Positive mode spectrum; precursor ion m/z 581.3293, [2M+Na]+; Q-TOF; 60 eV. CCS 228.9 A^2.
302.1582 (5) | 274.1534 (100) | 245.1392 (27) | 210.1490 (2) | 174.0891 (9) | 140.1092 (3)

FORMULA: C13H21N5O2
PRECURSOR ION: C26H42N10NaO4+
FRAGMENTS: 302.1582 C13H21N5NaO2+; 245.1392 C13H17N4O+; 174.0891 C9H13NNaO+
RDBE: 6
SMILES: O=C(CC1CCCO1)N1CCCCC1Cc1nn[nH]n1
